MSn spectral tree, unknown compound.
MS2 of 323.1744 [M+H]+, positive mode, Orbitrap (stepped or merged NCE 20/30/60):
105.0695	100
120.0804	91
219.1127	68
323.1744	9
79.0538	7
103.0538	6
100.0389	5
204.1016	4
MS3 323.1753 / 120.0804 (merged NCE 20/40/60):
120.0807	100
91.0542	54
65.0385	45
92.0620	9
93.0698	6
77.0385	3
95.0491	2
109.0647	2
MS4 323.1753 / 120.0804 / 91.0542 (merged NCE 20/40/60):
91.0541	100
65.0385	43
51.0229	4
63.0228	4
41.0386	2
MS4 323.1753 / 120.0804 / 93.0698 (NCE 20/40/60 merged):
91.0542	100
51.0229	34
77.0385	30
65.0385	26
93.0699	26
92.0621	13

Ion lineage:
C20H23N2O2+, minus C12H13NO2 gives C8H10N+, minus CH3N gives C7H7+
C20H23N2O2+, minus C12H13NO2 gives C8H10N+, minus CHN gives C7H9+
{"formula": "C20H22N2O2", "smiles": "C1(=O)CC(C(=O)NC(C)c2ccccc2)CN1c1ccc(C)cc1", "name": "1-(4-methylphenyl)-5-oxo-N-(1-phenylethyl)pyrrolidine-3-carboxamide"}
